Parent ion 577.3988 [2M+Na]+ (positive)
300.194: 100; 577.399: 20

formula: C17H27NO2
instrument: Bruker timsTOF Pro 2
collision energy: 20 eV
ccs: 243.2
